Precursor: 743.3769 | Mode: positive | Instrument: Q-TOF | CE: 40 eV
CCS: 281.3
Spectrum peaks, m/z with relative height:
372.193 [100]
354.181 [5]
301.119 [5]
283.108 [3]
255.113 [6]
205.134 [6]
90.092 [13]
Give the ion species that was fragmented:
[2M+H]+
MolecularFormula:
C20H25N3O4
Hydrogen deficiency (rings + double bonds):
10
Which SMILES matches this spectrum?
CCC(CO)NC(=O)Cc1ccc(NC(=O)c2coc(C3CCC3)n2)cc1
